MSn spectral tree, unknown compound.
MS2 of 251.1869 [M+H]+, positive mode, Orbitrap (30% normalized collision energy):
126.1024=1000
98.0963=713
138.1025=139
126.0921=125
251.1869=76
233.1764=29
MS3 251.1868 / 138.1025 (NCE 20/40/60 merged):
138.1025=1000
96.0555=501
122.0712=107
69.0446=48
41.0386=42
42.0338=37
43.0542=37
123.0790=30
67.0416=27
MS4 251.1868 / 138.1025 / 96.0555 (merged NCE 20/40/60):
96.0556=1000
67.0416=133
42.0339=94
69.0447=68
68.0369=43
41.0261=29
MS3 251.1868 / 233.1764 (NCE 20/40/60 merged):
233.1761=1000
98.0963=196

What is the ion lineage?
C13H23N4O+, minus C6H11NO gives C7H12N3+, minus C3H6 gives C4H6N3+
C13H23N4O+, minus H2O gives C13H21N4+
Q: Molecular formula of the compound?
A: C13H22N4O
Q: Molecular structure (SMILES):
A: CC(C)c1cc(NC(=O)C2(C)CCCNC2)n[nH]1
Q: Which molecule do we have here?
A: 3-methyl-N-[3-(propan-2-yl)-1H-pyrazol-5-yl]piperidine-3-carboxamide
